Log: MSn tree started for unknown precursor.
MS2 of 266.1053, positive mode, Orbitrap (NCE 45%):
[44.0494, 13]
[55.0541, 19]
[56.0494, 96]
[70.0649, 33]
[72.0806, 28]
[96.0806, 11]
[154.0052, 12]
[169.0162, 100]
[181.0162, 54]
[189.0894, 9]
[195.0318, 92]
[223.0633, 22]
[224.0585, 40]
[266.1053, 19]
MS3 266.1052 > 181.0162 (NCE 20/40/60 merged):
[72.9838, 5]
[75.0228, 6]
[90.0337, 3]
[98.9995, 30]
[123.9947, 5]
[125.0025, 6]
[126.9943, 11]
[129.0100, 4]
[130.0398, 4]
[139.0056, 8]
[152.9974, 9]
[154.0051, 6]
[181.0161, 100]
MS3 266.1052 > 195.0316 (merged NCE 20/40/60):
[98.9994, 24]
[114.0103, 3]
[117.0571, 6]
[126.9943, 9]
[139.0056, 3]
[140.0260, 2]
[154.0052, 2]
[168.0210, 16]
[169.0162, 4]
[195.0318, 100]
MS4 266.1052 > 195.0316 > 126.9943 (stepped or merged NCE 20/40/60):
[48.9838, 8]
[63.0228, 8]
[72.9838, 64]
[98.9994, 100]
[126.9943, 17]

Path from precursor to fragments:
C13H17ClN3O+ -(C5H11N)-> C8H6ClN2O+
C13H17ClN3O+ -(C4H9N)-> C9H8ClN2O+
{"adduct": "[M+H]+", "formula": "C13H16ClN3O", "smiles": "CC1CCN(c2nc3cc(Cl)ccc3o2)CCN1"}
